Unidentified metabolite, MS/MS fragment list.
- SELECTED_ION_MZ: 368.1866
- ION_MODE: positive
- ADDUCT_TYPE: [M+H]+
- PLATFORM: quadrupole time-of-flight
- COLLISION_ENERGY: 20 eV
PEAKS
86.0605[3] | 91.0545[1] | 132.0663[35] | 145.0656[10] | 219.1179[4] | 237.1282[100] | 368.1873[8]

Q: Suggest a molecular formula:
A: C22H25NO4
Q: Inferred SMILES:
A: O=C(O)C1COCCN1C(=O)CC(Cc1ccccc1)Cc1ccccc1
